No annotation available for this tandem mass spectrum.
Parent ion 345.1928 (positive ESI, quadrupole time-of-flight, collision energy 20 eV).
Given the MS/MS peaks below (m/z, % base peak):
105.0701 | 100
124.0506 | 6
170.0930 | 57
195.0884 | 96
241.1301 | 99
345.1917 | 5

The [M+H]+ assignment implies a neutral mass of 345.1928 - 1.0073 = 344.1855 Da.
Elemental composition C18H24N4O3 (+2.0 ppm, RDBE 9), picked from 43 formulas within 10 ppm.
What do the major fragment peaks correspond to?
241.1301 C10H17N4O3+, loss of C8H8
195.0884 C8H11N4O2+, loss of C10H14O
170.0930 C7H12N3O2+, loss of C11H13NO
124.0506 C5H6N3O+, loss of C13H19NO2
105.0701 C8H9+, loss of C10H16N4O3
Interpreted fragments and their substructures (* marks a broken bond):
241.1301 *N(C)CC(=O)Nc1c(C(=O)OCC)cnn1C
195.0884 *C(=O)c1cnn(C)c1NC(=O)CN(*)C
170.0930 *Nc1c(C(=O)OCC)cnn1C
105.0701 *C(C)c1ccccc1
Formula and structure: C18H24N4O3; CCOC(=O)c1cnn(C)c1NC(=O)CN(C)C(C)c1ccccc1
